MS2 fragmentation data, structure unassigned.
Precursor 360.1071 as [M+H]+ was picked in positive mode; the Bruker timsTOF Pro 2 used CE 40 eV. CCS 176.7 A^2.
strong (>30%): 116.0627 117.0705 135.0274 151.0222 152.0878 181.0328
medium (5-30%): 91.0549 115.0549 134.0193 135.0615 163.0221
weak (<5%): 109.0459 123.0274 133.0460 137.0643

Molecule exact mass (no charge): 359.0991
Precursor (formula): C19H19FNO3S+
Which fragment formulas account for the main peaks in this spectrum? 152.0878 C9H11FN+; 135.0615 C9H8F+; 133.0460 C9H6F+; 109.0459 C7H6F+
Which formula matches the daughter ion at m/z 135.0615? C9H8F+
The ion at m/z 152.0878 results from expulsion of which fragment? C10H8O3S
Notable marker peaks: 109.0459 = fluorobenzyl
What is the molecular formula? C19H18FNO3S
Sum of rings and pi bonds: 11
Functional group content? amide; sulfone; benzene ring; aryl fluoride
Identify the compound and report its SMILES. O=C(NC1(c2ccccc2F)CC1)C1CCS(=O)(=O)c2ccccc21
